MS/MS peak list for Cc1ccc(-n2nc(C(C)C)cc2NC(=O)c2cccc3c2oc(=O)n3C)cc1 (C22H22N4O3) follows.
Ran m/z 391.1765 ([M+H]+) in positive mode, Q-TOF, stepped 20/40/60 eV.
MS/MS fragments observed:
dominant (> 30 %): [120.045 176.035 391.177]
intermediate (5–30 %): [148.040 349.129]
minor (≤ 5 %): [92.050 175.087 217.134]
CCS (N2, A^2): 194.8
